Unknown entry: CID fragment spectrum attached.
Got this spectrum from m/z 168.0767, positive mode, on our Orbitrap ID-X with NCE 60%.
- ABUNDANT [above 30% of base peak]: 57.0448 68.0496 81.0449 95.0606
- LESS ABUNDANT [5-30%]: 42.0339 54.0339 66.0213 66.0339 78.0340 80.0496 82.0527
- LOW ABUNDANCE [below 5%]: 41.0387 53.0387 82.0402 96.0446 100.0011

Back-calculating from [M+H]+, 168.0767 - 1.0073 yields a neutral mass of 167.0694 Da.
Formula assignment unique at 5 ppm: C7H9N3O2 (err -0.3 ppm, RDBE 5).
Breaking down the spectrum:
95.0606 C5H7N2+, loss of C2H3NO2
81.0449 C4H5N2+, loss of C3H5NO2
78.0340 C5H4N+, loss of C2H6N2O2
Pieces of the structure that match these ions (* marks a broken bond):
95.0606 *c1cc(C)nc(*)n1
Final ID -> CNc1nc(C)cc(C(=O)O)n1 | C7H9N3O2
